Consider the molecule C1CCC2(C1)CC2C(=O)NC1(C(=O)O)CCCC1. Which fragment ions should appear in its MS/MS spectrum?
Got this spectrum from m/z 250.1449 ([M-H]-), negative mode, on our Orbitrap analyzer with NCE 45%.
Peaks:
# High (30-100%)
41.9981 / 110.0607 / 128.0712 / 138.0919 / 206.1543 / 250.1441
# Mid (5-30%)
82.0657 / 83.0497 / 111.0447 / 121.0653 / 134.0242 / 188.1436 / 204.1386
